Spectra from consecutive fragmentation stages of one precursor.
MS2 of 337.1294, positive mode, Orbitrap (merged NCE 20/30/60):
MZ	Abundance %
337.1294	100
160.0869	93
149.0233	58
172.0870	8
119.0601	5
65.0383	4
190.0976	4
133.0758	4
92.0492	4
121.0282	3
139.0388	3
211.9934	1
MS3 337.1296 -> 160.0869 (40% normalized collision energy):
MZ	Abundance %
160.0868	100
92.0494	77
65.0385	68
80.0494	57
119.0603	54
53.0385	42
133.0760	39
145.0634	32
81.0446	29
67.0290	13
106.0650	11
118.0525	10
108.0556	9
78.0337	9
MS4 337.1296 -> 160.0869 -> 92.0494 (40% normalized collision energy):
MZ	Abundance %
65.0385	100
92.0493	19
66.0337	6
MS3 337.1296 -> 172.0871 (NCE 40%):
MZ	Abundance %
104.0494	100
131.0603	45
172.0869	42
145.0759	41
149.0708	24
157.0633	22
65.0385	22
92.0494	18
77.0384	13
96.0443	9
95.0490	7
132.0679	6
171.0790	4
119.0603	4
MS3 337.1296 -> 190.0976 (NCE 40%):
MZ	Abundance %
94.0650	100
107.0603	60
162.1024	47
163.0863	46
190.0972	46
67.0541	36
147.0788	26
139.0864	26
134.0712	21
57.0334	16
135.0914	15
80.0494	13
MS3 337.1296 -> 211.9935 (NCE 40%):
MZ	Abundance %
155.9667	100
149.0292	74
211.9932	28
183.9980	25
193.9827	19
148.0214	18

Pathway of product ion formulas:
C18H17N4O3+ -(C9H7NO3)-> C9H10N3+ -(C3H4N2)-> C6H6N+
C18H17N4O3+ -(C8H7NO3)-> C10H10N3+
{"adduct": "[M+H]+", "formula": "C18H16N4O3", "smiles": "c1cc(C(=O)N2CCc3c(cnc4cc(C)nn34)C2)cc2c1OCO2"}
